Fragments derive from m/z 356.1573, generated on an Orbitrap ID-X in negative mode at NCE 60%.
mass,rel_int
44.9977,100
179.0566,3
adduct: [M+HCOO]-
formula: C13H21N5O4
class: Purines and purine derivatives
name: Xanthinol
smiles: O=c1n(C)c(=O)c2c(ncn2CC(O)CN(C)CCO)n1C
